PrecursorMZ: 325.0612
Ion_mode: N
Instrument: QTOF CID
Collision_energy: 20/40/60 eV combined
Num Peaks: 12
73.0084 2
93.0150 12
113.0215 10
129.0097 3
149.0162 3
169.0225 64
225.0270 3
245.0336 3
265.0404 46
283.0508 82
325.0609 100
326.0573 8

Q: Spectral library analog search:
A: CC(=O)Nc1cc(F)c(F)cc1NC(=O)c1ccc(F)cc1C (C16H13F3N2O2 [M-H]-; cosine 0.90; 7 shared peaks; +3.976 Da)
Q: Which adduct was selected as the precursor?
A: [M-H]-
Q: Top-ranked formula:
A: C15H10F4N2O2
Q: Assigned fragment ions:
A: 283.0508 C13H7F4N2O-; 265.0404 C13H5F4N2-; 93.0150 C6H2F-
Q: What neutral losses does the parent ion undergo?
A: C2H2O (ketene) to 283.0508
Q: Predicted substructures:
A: amide, benzene ring, aryl fluoride
Q: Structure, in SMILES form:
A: CC(=O)Nc1cc(F)c(F)cc1NC(=O)c1cc(F)cc(F)c1
